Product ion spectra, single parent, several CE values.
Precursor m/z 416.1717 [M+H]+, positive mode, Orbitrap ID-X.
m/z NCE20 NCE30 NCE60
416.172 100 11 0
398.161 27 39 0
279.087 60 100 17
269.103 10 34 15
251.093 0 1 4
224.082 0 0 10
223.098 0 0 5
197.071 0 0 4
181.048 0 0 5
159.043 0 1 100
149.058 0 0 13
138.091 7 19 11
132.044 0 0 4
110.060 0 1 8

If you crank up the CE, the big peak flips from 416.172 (C23H22N5O3+) to 159.043 (C8H5N3O+).
What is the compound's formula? C23H21N5O3. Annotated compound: 3-{[(4-ETHOXYPHENYL)CARBAMOYL]METHYL}-N-PHENYL-[1,2,4]TRIAZOLO[4,3-A]PYRIDINE-6-CARBOXAMIDE. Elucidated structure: c1cc(NC(=O)Cc2nnc3ccc(C(=O)Nc4ccccc4)cn23)ccc1OCC.
